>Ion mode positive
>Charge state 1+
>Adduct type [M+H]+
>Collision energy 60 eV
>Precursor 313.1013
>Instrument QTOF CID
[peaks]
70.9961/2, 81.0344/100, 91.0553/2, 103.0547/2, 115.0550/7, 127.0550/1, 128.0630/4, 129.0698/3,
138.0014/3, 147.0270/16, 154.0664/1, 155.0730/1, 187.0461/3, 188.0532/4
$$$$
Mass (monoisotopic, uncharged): 312.0932
Best-matching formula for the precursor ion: C17H17N2O2S+
Q: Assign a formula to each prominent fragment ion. 188.0532 C11H10NS+, 81.0344 C5H5O+
Which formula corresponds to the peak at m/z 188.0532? C11H10NS+
Name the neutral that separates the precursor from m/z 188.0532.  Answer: C6H7NO2
Are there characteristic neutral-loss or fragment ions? 91.0553 = benzyl/tropylium
Suggest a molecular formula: C17H16N2O2S
RDBE: 11
Please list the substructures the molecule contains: amide; benzene ring; furan; thiazole
Q: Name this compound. 2-(4-benzyl-1,3-thiazol-2-yl)-N-[(furan-2-yl)methyl]acetamide
Assigned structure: O=C(Cc1nc(Cc2ccccc2)cs1)NCc1ccco1
